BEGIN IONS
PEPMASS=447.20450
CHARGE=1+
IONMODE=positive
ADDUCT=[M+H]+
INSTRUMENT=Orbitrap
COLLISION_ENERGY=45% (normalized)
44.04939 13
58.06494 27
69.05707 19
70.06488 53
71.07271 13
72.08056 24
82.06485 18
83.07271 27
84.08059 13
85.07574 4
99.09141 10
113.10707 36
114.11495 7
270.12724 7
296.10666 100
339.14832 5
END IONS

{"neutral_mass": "446.1988", "precursor_ion": "C22H31N4O4S+", "fragments": "296.10666 C13H18N3O3S+, 113.10707 C6H13N2+, 83.07271 C5H9N+, 70.06488 C4H8N+, 58.06494 C3H8N+", "formula": "C22H30N4O4S", "rdbe": "10", "groups": "tertiary amine; sulfonamide; urea; benzene ring", "smiles": "Cc1ccccc1OCCNC(=O)Nc1cccc(S(=O)(=O)N2CCCN(C)CC2)c1"}
